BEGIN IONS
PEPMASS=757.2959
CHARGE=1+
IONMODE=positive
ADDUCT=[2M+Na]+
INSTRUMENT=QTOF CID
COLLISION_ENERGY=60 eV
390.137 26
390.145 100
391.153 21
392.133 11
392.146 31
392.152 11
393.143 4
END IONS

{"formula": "C19H26ClNO4"}
